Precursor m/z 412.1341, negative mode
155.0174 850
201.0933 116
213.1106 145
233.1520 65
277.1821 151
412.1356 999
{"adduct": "[M-H]-", "formula": "C21H23N3O4S", "fragments": "155.0174 C7H7O2S-", "rdbe": "12", "smiles": "Cc1ccc(S(=O)(=O)n2nc(OC(=O)c3ccc(C(C)(C)C)cc3)cc2N)cc1", "instrument": "Bruker timsTOF Pro 2", "collision_energy": "stepped 20/40/60 eV", "ccs": "208.3"}
